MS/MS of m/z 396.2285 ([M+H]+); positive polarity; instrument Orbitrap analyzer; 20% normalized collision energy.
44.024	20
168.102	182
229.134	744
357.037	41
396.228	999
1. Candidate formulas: C23H29N3O3 (+0.8 ppm), C11H29F4N9S (+2.4 ppm), C20H36ClF2NS (-3.2 ppm), C22H34ClNO3 (-3.8 ppm), C18H29F4N3O2 (+4.1 ppm); 26 CHNOPSFCl formulas within 5 ppm
2. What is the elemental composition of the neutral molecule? C23H29N3O3
3. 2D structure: O=C(NC1CCCC1)C1CC(=O)N(c2ccc3c(c2)CCN3C(=O)C2CCC2)C1
